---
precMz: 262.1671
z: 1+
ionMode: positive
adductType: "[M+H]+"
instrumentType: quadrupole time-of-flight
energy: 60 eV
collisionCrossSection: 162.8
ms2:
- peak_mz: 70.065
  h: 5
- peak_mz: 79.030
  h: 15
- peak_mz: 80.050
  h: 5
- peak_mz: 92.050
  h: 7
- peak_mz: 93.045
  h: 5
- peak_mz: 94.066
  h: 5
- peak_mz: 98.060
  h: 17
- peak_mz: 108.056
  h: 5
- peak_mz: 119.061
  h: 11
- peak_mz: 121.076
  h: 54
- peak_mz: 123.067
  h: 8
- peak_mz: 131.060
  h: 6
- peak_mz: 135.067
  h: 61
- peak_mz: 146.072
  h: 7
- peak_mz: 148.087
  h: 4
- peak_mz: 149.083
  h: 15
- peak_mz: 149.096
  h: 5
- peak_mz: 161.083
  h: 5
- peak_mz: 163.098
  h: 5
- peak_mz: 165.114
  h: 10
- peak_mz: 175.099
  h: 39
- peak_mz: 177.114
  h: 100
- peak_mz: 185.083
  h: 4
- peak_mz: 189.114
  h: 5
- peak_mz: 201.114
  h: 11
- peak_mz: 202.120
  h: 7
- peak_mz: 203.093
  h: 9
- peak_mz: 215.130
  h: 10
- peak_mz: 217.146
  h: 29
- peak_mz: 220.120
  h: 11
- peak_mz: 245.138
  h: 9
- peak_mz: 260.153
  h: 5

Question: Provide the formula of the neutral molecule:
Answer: C13H19N5O
Question: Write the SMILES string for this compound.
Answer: NC(=O)C1CCN(c2cc(N3CCCC3)ncn2)C1
Question: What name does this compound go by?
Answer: 1-[6-(pyrrolidin-1-yl)pyrimidin-4-yl]pyrrolidine-3-carboxamide
